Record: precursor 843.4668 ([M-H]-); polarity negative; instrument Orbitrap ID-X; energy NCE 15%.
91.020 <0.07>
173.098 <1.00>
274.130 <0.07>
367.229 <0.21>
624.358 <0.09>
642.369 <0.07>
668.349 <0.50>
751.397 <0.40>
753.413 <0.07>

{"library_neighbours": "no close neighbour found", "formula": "C43H65FN6O10", "fragments": "624.358 C34H47FN5O5-, 367.229 C21H32FO4-", "smiles": "CCC1OC(=O)C(C)(F)C(=O)C(C)C(OC2OC(C)CC(N(C)C)C2O)C(C)(OC)CC(C)C(=O)C(C)C2N(CCCCn3cc(-c4cccc(N)c4)nn3)C(=O)OC12C", "name": "Solithromycin"}
